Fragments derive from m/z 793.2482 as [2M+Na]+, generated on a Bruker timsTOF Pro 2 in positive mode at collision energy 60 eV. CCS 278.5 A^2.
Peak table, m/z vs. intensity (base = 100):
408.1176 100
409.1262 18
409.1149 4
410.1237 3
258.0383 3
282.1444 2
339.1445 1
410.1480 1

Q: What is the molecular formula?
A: C22H18F3NO2
